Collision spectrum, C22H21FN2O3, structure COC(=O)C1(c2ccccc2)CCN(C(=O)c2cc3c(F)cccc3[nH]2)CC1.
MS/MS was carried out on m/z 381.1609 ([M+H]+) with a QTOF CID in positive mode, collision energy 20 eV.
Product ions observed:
143.086:2 160.113:2 162.035:9[C9H5FNO+] 218.118:22 220.134:100 246.113:9[C14H16NO3+] 321.140:50[C20H18FN2O+] 381.162:61[C22H22FN2O3+]
CCS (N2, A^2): 191.1
